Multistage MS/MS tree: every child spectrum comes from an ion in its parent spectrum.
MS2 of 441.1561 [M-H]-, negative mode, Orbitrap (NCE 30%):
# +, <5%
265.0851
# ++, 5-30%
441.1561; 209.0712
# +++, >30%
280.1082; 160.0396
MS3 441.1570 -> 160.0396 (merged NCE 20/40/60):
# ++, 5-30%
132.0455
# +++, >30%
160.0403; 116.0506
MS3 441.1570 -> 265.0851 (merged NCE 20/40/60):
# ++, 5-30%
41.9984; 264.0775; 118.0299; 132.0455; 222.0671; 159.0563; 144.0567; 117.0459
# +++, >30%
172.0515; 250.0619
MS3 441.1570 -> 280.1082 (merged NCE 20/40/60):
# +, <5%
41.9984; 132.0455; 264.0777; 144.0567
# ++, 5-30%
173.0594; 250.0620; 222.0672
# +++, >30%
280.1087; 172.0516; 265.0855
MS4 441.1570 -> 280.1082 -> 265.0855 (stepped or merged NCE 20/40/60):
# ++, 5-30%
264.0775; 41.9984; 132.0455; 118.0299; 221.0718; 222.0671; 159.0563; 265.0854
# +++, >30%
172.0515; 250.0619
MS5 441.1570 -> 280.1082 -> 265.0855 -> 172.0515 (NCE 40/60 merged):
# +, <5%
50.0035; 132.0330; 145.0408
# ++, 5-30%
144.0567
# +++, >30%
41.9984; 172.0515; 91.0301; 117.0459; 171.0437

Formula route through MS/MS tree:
C25H21N4O4- -(C16H15N3O2)-> C9H6NO2-
C25H21N4O4- -(C10H10NO2)-> C15H11N3O2-
C25H21N4O4- -(C9H7NO2)-> C16H14N3O2- -(CH3)-> C15H11N3O2- -(C6H5O)-> C9H6N3O-
Which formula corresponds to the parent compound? C25H22N4O4. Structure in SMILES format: COc1ccc(-n2c(C)nc3ccc(NC(=O)CNC(=O)c4ccccc4)cc3c2=O)cc1.
